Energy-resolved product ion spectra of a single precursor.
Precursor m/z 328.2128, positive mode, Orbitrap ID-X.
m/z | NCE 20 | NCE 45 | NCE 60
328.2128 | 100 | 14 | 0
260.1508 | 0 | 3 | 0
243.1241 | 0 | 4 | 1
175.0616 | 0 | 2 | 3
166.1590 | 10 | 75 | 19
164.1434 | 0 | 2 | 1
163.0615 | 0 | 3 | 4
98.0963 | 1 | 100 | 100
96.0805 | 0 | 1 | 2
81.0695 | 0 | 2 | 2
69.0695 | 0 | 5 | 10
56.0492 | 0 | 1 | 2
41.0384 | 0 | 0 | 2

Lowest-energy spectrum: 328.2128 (C18H26N5O+) on top. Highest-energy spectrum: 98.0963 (C6H12N+) on top.
{"adduct": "[M+H]+", "fragments": "166.1590 C11H20N+, 98.0963 C6H12N+", "formula": "C18H25N5O", "smiles": "O=c1ccc(-n2cccn2)nn1CC1CCN(C2CCCC2)CC1"}
